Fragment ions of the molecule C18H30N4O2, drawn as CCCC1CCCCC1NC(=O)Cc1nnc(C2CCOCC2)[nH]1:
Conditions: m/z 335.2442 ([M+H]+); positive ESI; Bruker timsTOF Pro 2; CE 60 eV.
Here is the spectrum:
83.049 16
92.050 15
94.066 14
122.035 13
122.072 100
136.051 13
136.086 19
148.088 27
164.082 36
166.098 43
176.082 62
194.093 53
